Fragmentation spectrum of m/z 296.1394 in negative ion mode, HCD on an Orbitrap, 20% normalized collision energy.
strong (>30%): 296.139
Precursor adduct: [M-H]-. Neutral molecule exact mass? 297.1477. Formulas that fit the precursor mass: C9H23N5O4S (-1.3 ppm), C17H19N3O2 (-3.5 ppm), C11H24ClN3O4 (+3.8 ppm); 12 CHNOPSFCl formulas within 5 ppm. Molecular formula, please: C17H19N3O2. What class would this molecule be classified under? Anilides. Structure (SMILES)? c1cc(NC(=O)c2c[nH]c3c2C(=O)CCC3)ccc1CNC.
